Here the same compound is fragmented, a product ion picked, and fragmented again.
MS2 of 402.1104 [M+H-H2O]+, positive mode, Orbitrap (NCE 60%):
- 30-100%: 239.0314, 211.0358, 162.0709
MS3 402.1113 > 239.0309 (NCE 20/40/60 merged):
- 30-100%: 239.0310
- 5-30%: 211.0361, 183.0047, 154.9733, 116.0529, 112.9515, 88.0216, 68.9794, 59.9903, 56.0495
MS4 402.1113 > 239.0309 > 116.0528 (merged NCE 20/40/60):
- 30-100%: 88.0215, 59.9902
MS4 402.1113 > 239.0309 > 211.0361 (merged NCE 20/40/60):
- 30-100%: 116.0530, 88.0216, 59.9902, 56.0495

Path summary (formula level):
C20H21FN3OS2+ -(C10H10FN)-> C10H11N2OS2+ -(CO)-> C9H11N2S2+
formula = C20H22FN3O2S2
smiles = CCN(CC)c1nc2sc(C(=O)N3CCC(O)(c4ccc(F)cc4)C3)cc2s1
